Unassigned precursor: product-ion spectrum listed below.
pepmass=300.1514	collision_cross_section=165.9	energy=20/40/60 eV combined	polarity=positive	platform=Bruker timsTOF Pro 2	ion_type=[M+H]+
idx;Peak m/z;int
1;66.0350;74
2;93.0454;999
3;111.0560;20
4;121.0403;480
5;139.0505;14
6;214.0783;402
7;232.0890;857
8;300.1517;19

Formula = C17H18FN3O
Smiles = Cc1cnc(C(=O)N(c2ccccc2F)C2CCCC2)cn1
